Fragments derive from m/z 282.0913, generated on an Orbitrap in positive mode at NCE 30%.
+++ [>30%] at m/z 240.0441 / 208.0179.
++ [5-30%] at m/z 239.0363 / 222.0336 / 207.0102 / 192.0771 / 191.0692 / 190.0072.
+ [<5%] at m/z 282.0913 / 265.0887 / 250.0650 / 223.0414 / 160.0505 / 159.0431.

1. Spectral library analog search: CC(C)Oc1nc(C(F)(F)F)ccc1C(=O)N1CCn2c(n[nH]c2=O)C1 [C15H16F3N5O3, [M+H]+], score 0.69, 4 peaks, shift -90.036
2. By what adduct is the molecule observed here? [M+H]+
3. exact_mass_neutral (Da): 281.0834
4. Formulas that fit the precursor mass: C12H15N3O3S (+2.2 ppm), C7H10F3N7O2 (-2.8 ppm), C11H20ClNO3S (-4.3 ppm); 17 CHNOPSFCl formulas within 5 ppm
5. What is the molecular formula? C12H15N3O3S
6. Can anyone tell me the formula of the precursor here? C12H16N3O3S+
7. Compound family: Benzimidazoles
8. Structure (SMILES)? C(=O)(Nc1nc2ccc([S+]([O-])CCC)cc2[nH]1)OC
9. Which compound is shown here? Ricobendazole
10. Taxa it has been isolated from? Penicillium solitum
